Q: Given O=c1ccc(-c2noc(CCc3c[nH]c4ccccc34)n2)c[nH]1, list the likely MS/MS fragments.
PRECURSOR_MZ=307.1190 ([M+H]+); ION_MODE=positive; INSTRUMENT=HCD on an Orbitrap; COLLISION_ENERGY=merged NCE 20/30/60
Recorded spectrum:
strong (>30%): 130.065 [C9H8N+]
medium (5-30%): 121.039 307.118 [C17H15N4O2+] 136.050 [C6H6N3O+] 177.053 [C8H7N3O2+] 187.086 137.034
weak (<5%): 172.076
